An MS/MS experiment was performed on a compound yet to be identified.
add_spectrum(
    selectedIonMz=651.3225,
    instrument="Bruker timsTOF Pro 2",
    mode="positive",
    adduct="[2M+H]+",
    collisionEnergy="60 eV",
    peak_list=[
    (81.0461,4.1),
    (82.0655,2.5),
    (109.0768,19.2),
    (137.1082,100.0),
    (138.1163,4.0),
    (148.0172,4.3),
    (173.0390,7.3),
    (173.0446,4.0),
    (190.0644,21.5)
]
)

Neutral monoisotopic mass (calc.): 325.1572
Annotated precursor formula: C28H47N10O4S2+
Which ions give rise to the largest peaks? 190.0644 C6H12N3O2S+; 148.0172 C3H6N3O2S+; 137.1082 C8H13N2+; 109.0768 C6H9N2+; 81.0461 C4H5N2+
Peak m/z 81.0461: C4H5N2+
From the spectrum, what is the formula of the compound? C14H23N5O2S
Groups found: sulfonamide; imidazole; pyrazole
Identify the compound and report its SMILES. CCC(NS(=O)(=O)c1cn(C(C)C)cn1)c1cnn(CC)c1
Assigned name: N-[1-(1-ethyl-1H-pyrazol-4-yl)propyl]-1-(propan-2-yl)-1H-imidazole-4-sulfonamide
